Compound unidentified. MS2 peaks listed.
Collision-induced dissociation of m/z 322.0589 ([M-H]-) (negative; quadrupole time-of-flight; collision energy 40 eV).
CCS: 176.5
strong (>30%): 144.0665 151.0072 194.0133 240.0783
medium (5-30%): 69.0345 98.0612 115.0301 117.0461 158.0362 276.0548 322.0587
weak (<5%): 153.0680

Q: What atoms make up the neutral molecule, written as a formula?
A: C14H14ClN3O4
Q: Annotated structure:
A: c1ccc(Cl)c2c(C(=O)N3CCC(O)(C(=O)O)CC3)cnn12
